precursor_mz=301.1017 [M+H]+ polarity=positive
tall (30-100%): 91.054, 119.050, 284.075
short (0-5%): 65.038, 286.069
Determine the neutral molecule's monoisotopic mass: 300.0932
What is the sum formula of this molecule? C16H16N2O2S
What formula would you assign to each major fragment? 284.075 C16H14NO2S+, 119.050 C8H7O+, 91.054 C7H7+
Predicted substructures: amide, benzene ring, thiophene
Annotated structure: Cc1ccccc1C(=O)Nc1sc2c(c1C(N)=O)CCC2
Instrument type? Bruker timsTOF Pro 2
Collision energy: 20/40/60 eV combined
CCS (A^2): 168.2
